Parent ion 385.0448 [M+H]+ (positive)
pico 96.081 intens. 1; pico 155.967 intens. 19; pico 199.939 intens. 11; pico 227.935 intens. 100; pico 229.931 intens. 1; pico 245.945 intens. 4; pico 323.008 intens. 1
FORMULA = C16H17ClN2O3S2
FRAGMENTS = 227.935 C8H3ClNOS2+, 199.939 C7H3ClNS2+
SMILES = O=C(O)CCC1CCCN(C(=O)c2csc(-c3ccc(Cl)s3)n2)C1
INSTRUMENT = Bruker timsTOF Pro 2
COLLISION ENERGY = 40 eV
CCS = 184.9
